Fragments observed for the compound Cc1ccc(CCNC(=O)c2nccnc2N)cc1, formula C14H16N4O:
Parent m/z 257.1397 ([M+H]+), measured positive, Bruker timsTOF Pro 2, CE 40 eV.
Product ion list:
Strong, 30-100%: 91.055 [C7H7+],94.041 [C4H4N3+],117.071 [C9H9+],119.086 [C9H11+]. Medium, 5-30%: 67.029,77.039 [C6H5+],93.071 [C7H9+],96.056 [C4H6N3+],103.055 [C8H7+],104.062 [C8H8+],115.056 [C9H7+]. Weak, 0-5%: 122.036 [C5H4N3O+].
Ion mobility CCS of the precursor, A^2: 165.1
